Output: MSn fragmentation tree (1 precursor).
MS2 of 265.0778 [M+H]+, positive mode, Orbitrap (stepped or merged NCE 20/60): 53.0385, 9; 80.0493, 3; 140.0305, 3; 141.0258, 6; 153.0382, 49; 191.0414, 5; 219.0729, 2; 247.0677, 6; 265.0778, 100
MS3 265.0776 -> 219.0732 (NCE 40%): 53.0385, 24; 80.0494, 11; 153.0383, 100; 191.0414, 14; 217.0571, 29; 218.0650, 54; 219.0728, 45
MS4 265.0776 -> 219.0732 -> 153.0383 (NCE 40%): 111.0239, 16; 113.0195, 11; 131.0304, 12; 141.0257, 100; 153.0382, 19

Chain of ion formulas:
C13H11F2N2O2+ -(CH2O2)-> C12H9F2N2+
Q: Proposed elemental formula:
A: C13H10F2N2O2
Q: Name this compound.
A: 1-(3,4-difluorophenyl)-1H,4H,5H,6H-cyclopenta[c]pyrazole-3-carboxylic acid
Q: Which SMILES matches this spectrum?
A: O=C(O)c1nn(-c2ccc(F)c(F)c2)c2c1CCC2
